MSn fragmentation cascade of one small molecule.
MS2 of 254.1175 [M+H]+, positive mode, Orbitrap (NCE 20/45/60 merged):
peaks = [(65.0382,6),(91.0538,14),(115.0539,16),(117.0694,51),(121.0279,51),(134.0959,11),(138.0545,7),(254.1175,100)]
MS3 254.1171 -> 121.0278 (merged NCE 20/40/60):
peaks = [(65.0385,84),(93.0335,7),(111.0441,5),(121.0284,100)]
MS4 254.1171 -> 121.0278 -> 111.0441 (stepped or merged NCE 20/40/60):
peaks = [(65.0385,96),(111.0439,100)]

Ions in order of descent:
C16H16NO2+ -(C9H11N)-> C7H5O2+
- What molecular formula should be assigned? C16H15NO2
- SMILES: Oc1ccccc1C1=NC(Cc2ccccc2)CO1
